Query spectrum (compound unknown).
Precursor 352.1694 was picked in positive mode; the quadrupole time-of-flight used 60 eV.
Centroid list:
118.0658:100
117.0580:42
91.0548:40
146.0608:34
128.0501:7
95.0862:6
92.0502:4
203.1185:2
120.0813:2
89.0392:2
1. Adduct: [M+H]+
2. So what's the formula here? C17H25N3O3S
3. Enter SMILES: CS(=O)(=O)NC1CCCCC1CNC(=O)C1CC1c1cccnc1
4. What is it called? rac-(1R,2R)-N-[(2-methanesulfonamidocyclohexyl)methyl]-2-(pyridin-3-yl)cyclopropane-1-carboxamide
